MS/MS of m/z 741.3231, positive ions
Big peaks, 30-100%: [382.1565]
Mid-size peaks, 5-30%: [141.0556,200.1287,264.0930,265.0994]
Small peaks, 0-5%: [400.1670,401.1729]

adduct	[2M+Na]+
neutral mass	359.1667
formula	C19H25N3O2S
groups	aniline nitrogen; sulfonamide; benzene ring; pyrazole
name	1-{[1-(cyclopentylmethyl)-3,5-dimethyl-1H-pyrazol-4-yl]sulfonyl}-2,3-dihydro-1H-indole
smiles	Cc1nn(CC2CCCC2)c(C)c1S(=O)(=O)N1CCc2ccccc21
instrument	Bruker timsTOF Pro 2
collision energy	60 eV
ccs	278.9
